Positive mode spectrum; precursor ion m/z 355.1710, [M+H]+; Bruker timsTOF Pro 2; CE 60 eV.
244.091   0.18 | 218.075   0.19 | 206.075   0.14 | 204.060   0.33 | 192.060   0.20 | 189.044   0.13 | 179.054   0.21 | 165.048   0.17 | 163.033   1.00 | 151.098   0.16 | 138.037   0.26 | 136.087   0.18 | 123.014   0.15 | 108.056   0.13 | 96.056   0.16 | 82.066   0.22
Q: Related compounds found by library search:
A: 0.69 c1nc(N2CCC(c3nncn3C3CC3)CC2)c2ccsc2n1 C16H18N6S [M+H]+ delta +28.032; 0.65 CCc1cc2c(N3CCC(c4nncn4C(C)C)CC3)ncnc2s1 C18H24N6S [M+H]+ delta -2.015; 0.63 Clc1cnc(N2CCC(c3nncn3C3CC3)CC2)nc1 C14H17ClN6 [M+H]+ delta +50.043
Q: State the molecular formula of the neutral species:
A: C18H22N6S
Q: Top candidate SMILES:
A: C1CC1n1cnnc1C1CCN(c2nc(C)nc3scc(C)c23)CC1
